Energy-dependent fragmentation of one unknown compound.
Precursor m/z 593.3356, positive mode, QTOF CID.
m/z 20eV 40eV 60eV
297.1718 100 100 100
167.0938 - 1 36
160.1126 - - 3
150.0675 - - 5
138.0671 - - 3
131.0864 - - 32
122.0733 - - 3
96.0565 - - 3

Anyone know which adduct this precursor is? [2M+H]+. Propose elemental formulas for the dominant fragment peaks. 297.1718 C17H21N4O+, 167.0938 C7H11N4O+, 131.0864 C10H11+. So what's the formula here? C17H20N4O. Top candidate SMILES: CC1(NC(=O)C2CCc3nncn3C2)Cc2ccccc2C1. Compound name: N-(2-methyl-2,3-dihydro-1H-inden-2-yl)-5H,6H,7H,8H-[1,2,4]triazolo[4,3-a]pyridine-6-carboxamide.
